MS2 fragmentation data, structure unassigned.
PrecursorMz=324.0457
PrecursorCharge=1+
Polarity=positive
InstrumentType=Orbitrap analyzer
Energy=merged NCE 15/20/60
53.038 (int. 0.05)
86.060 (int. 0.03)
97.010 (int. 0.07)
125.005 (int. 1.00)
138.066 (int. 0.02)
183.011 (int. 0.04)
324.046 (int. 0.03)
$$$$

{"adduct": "[M+H]+", "formula": "C15H14ClNO3S", "groups": "ester; amide; benzene ring; thiophene; aryl chloride", "smiles": "Cc1ccsc1C(=O)OCC(=O)NCc1cccc(Cl)c1"}
